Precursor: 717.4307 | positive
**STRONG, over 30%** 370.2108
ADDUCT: [2M+Na]+
NEUTRAL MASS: 347.2209
FORMULA: C19H29N3O3
FRAGMENTS: 370.2108 C19H29N3NaO3+
INSTRUMENT: Bruker timsTOF Pro 2
COLLISION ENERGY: 20 eV
CCS: 263.3
